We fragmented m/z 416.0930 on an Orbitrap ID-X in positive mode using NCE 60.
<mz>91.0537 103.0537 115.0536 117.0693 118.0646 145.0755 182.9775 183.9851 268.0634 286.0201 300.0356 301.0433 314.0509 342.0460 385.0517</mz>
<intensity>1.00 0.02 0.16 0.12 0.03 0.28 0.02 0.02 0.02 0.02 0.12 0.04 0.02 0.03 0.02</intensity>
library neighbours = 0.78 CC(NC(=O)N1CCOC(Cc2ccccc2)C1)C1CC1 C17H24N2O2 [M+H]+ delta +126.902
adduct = [M+H]+
neutral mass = 415.0870
candidate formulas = C17H19F6NS2 (-1.4 ppm), C12H17F3N5O6P (-2.7 ppm), C19H18ClN5O2S (-3.0 ppm), C17H12ClF2N9 (-3.6 ppm); 109 CHNOPSFCl formulas within 5 ppm
formula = C19H18ClN5O2S
fragments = 342.0460 C17H13ClN3OS+; 300.0356 C15H11ClN3S+; 91.0537 C7H7+
smiles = CNC(=O)NC(=O)CSc1nnc(Cc2ccccc2)n1-c1ccc(Cl)cc1
